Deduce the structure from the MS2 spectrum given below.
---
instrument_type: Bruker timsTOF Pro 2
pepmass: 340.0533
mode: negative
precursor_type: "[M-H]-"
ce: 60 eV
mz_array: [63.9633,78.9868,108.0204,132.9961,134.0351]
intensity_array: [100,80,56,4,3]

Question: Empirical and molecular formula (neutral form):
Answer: C14H16ClN3O3S
Question: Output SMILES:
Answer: CS(=O)(=O)CCC(=O)Nc1cnn(Cc2ccc(Cl)cc2)c1
